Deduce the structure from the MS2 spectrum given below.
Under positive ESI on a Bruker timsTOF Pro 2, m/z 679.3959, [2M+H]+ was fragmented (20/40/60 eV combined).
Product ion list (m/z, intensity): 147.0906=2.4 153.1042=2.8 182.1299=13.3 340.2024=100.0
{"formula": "C20H25N3O2", "smiles": "Cn1cc(C2CN(C(=O)CCC=Cc3ccccc3)CC2CO)cn1"}
